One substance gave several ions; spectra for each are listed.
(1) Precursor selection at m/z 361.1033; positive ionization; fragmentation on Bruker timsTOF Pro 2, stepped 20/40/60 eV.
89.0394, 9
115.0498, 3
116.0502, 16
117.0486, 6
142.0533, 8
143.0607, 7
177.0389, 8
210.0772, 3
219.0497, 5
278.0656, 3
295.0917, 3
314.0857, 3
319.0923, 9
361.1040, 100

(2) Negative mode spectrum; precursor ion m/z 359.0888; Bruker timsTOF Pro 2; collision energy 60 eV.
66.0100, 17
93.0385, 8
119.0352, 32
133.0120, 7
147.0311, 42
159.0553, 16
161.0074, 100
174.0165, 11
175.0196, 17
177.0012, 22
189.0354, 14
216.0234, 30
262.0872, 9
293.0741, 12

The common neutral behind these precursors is 360.0960 from 361.1033 as [M+H]+; 360.0961 from 359.0888 as [M-H]-.
Molecular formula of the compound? C16H11F3N6O
Product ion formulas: from the [M+H]+ precursor, 319.0923 C14H10F3N6+, 219.0497 C7H6F3N4O+, 177.0389 C5H4F3N4+, 143.0607 C9H7N2+
What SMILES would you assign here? Cc1cc(Oc2ccc(-n3cccn3)cc2)n2nc(C(F)(F)F)nc2n1
